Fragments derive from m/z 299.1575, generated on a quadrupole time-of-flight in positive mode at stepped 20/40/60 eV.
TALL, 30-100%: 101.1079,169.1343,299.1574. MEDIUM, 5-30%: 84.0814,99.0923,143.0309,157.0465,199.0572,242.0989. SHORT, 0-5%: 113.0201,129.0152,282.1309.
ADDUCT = [M+H]+
NEUTRAL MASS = 298.1493
CANDIDATE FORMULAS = C15H20F2N2O2 (+3.2 ppm), C9H22N4O7 (+4.6 ppm), C8H23N6O4P (-5.4 ppm), C10H23FN4O3S (+9.2 ppm), C13H28FO2PS (-9.9 ppm); 26 CHNOPSFCl formulas within 10 ppm
FORMULA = C15H20F2N2O2
SMILES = N1CCN(C(=O)CCCOc2ccc(F)cc2F)CC1C
